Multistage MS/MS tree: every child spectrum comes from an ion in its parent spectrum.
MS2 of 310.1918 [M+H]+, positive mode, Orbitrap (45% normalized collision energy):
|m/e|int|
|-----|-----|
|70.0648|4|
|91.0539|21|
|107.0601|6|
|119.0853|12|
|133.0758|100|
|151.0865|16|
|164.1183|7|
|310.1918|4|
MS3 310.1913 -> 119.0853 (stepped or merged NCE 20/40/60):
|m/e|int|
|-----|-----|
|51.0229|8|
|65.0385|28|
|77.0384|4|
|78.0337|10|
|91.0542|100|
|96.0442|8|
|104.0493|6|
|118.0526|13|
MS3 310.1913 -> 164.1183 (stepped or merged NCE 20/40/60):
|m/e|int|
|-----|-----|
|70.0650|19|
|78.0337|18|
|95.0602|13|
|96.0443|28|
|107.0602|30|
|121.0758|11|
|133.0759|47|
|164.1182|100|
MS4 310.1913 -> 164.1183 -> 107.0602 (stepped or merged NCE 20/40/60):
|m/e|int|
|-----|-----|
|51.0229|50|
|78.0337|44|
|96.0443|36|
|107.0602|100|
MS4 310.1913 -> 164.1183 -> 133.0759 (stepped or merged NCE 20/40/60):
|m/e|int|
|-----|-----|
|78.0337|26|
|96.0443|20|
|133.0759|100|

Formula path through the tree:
C19H24N3O+ -(C10H13N3O)-> C9H11+
C19H24N3O+ -(C10H10O)-> C9H14N3+ -(C3H7N)-> C6H7N2+
C19H24N3O+ -(C10H10O)-> C9H14N3+ -(CH5N)-> C8H9N2+
1. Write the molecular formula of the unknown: C19H23N3O
2. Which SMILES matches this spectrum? CCC(C(=O)N(C)C1CN(c2ccccn2)C1)c1ccccc1
